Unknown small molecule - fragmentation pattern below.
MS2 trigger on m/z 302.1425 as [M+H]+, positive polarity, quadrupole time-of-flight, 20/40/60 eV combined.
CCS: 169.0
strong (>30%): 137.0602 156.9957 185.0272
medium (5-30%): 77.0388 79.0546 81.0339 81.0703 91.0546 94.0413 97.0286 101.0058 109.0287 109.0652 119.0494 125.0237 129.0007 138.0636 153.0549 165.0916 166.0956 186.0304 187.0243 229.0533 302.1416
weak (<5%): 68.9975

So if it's [M+H]+, the molecule itself is 302.1425 - 1.0073 = 301.1352 Da.
28 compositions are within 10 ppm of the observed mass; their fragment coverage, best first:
C14H23NO4S +1.5 ppm, 94%
C12H17F2N5O2 +0.6 ppm, 76%
C14H20FNO5 +8.9 ppm, 56%
C13H21FN3O2P -1.1 ppm, 53%
The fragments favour C14H23NO4S (+1.5 ppm; RDBE 4).
Fragments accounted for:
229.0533 C10H13O4S+, loss of C4H11N
185.0272 C8H9O3S+, loss of C6H15NO
165.0916 C10H13O2+, loss of C4H11NO2S
137.0602 C8H9O2+, loss of C6H15NO2S
109.0652 C7H9O+, loss of C7H15NO3S
91.0546 C7H7+, loss of C7H17NO4S
77.0388 C6H5+, loss of C8H19NO4S; phenyl
Pieces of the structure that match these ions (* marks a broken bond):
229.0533 *S(=O)(=O)c1cc(OCC)ccc1OCC
165.0916 *c1cc(OCC)ccc1OCC
Annotation: CCOc1ccc(OCC)c(S(=O)(=O)NCC(C)C)c1, C14H23NO4S
